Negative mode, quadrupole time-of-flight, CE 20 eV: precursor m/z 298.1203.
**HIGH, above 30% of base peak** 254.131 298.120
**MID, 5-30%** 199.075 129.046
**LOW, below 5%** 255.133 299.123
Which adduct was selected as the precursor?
[M-H]-
What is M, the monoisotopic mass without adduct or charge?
299.1270
Formula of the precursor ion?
C16H16N3O3-
Base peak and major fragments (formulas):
254.131 C15H16N3O-, 129.046 C8H5N2-
Which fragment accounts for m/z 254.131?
C15H16N3O-
What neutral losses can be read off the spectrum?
CO2 (carbon dioxide) to 254.131
From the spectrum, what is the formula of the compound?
C16H17N3O3
Unsaturation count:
10
Key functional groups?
carboxylic acid, amide, benzene ring, piperidine
Top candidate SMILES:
CC1CCC(C(=O)O)CN1C(=O)c1ccc2nccnc2c1
